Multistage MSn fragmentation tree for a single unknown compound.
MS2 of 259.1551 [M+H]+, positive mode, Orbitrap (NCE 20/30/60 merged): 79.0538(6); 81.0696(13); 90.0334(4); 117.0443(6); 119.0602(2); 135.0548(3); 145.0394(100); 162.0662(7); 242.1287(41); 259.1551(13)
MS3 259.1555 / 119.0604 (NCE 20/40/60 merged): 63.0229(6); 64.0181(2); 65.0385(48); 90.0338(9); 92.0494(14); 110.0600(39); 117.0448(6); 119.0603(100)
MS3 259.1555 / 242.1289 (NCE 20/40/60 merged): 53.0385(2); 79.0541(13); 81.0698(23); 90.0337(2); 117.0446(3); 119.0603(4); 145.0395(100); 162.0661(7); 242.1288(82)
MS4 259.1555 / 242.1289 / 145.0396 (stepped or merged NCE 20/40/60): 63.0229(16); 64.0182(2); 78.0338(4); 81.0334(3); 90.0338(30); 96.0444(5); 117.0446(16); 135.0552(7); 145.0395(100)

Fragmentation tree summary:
C14H19N4O+, minus C7H12N2O gives C7H7N2+
C14H19N4O+, minus H3N gives C14H16N3O+, minus C6H11N gives C8H5N2O+
1. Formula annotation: C14H18N4O
2. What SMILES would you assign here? NC1CCC(NC(=O)c2cnn3ccccc23)CC1
